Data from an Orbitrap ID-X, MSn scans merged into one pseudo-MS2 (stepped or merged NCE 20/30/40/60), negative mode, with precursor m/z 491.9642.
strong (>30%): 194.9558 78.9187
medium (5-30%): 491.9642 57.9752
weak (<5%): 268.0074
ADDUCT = [M-H]-
FORMULA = C22H12BrN3O4S
FRAGMENTS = 268.0074 C14H6NO3S-, 194.9558 C7H4BrN2-, 78.9187 Br-, 57.9752 CNS-
DIAGNOSTIC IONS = 78.9187 = bromide
RDBE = 18
SMILES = N=C1SC(=Cc2ccc(-c3ccc4c(c3)C(=O)NC4=O)o2)C(=O)N1c1ccc(Br)cc1
NAME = Bioymifi
